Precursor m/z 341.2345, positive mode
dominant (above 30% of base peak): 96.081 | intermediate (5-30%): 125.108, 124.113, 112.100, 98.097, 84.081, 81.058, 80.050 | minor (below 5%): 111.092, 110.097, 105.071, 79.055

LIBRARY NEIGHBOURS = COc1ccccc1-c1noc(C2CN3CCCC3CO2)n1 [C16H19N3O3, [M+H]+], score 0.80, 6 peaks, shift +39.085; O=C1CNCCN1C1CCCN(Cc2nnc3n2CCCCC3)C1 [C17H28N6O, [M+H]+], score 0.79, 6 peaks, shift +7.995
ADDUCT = [M+H]+
NEUTRAL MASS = 340.2263
FORMULA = C20H28N4O
PRECURSOR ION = C20H29N4O+
FRAGMENTS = 125.108 C7H13N2+; 96.081 C6H10N+; 81.058 C5H7N+
SMILES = n1nc(CN2CC(N3CCCC3)CC2C)oc1Cc1ccccc1C
INSTRUMENT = Bruker timsTOF Pro 2
COLLISION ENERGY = 60 eV
CCS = 185.8
